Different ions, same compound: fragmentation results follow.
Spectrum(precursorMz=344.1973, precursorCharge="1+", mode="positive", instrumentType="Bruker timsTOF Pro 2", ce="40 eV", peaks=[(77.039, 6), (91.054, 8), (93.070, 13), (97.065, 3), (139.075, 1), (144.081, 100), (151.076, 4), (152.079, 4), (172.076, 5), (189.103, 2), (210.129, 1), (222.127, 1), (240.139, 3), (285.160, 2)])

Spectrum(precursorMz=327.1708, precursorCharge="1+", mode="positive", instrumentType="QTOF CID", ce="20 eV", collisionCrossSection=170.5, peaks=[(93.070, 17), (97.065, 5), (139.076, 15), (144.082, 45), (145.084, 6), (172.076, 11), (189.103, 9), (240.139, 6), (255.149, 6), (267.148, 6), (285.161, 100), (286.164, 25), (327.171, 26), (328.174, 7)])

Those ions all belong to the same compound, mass 343.1900 from 344.1973 as [M+H]+, 343.1901 from 327.1708 as [M+H-NH3]+.
Which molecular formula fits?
C19H25N3O3
Main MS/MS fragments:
from the [M+H-NH3]+ precursor, 285.161 C17H21N2O2+; 172.076 C11H10NO+; 144.082 C10H10N+; 139.076 C8H11O2+; 93.070 C7H9+
Propose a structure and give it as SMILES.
Cc1cn(CC(=O)NC(CC(N)=O)C2CCOCC2)c2ccccc12
What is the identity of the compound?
3-[2-(3-methyl-1H-indol-1-yl)acetamido]-3-(oxan-4-yl)propanamide
